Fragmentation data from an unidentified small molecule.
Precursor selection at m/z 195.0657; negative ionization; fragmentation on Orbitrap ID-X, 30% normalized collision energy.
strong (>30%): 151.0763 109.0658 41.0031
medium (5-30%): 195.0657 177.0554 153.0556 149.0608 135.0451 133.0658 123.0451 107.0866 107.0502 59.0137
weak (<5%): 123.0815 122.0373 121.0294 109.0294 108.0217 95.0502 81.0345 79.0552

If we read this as [M-H]-, the neutral should be 195.0657 + 1.0073 = 196.0730 Da.
Tolerance 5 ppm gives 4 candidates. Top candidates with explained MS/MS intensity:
C5H13ClN4O2 +1.4 ppm, 18%
C8H14F2OS -1.9 ppm, 42%
C10H12O4 -3.0 ppm, 100%
The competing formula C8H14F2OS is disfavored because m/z 151.0763, explained by C10H12O4 as C9H11O2-, is not a subformula ion of it.
Fragments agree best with C10H12O4, which has 5 rings plus double bonds and a -3.0 ppm error.
Explained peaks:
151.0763 C9H11O2-, loss of carbon dioxide (CO2)
135.0451 C8H7O2-, loss of acetic acid (C2H4O2)
109.0658 C7H9O-, loss of C3H2O3
107.0866 C8H11-, loss of C2O4
41.0031 C2HO-, loss of C8H10O3
Portions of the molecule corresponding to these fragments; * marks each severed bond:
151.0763 *CCCc1ccc(=O)oc1C
135.0451 *CCc1ccc(=O)oc1C
Formula C10H12O4 - structure Cc1oc(=O)ccc1CCCC(=O)O.
Classification: Organoheterocyclic compounds > Pyrans > Pyranones and derivatives
